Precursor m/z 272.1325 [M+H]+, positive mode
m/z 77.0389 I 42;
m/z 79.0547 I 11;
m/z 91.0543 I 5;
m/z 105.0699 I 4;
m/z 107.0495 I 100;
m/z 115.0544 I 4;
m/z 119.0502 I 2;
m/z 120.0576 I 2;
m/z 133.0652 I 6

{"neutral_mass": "271.1242", "formula": "C13H21NO3S", "name": "N-[3-(4-hydroxyphenyl)propyl]butane-1-sulfonamide", "smiles": "CCCCS(=O)(=O)NCCCc1ccc(O)cc1", "instrument": "Bruker timsTOF Pro 2", "collision_energy": "60 eV"}
